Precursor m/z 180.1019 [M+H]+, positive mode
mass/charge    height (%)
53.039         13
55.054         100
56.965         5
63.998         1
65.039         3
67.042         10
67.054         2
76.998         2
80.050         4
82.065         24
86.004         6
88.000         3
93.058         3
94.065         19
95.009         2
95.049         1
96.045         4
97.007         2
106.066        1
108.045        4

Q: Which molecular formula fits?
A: C10H13NO2
Q: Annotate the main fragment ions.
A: 94.065 C6H8N+, 82.065 C5H8N+, 55.054 C4H7+
Q: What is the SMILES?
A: Cc1c(C(=O)O)ccn1CC1CC1
Q: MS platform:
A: Orbitrap ID-X
Q: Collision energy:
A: NCE 60%
